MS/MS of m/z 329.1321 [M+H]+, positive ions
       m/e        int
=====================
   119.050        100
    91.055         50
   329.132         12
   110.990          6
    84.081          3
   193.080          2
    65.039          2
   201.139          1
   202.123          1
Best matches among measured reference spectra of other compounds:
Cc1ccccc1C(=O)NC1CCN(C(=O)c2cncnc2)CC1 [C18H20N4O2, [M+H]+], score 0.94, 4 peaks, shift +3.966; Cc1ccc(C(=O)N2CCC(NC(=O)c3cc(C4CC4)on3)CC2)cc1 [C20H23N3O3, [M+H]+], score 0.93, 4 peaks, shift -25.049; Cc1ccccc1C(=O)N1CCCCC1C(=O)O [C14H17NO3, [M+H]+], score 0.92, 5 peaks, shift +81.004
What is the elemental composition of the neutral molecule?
C18H20N2O2S
Key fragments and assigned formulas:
119.050 C8H7O+; 110.990 C5H3OS+; 91.055 C7H7+; 84.081 C5H10N+
Motif-indicating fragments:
84.081 = tetrahydropyridinium (piperidine type)
Structural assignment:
c1cscc1C(=O)NC1CCN(C(=O)c2ccc(C)cc2)CC1
MS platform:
Bruker timsTOF Pro 2
Collision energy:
20/40/60 eV combined
Collision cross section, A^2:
182.3
